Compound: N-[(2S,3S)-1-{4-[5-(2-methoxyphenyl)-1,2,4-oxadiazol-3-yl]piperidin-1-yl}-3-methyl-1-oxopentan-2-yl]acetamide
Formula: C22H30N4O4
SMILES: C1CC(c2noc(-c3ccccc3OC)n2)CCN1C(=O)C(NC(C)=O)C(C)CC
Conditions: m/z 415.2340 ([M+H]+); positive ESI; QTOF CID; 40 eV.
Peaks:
**intense** 135.0448	260.1400 [C14H18N3O2+]
**moderate** 86.0970 [C5H12N+]	128.1078 [C7H14NO+]
**faint** 109.0766 [C6H9N2+]	127.0875 [C6H11N2O+]	174.0924	243.1135 [C14H15N2O2+]
Collision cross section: 196.0
